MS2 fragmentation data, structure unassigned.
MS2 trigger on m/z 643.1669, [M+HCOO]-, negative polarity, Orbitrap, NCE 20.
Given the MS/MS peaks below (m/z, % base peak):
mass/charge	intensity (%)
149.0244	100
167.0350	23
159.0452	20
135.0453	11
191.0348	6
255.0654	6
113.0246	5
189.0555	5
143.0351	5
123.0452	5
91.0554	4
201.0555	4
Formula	C30H30O13
Smiles	O=C1C=CC(O)(CC(=O)OCC2OC(OC(=O)CC3(O)C=CC(=O)C=C3)C(OC(=O)Cc3ccccc3)C(O)C2O)C=C1
Name	Jacaglabroside b
Reported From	Jacaranda glabra
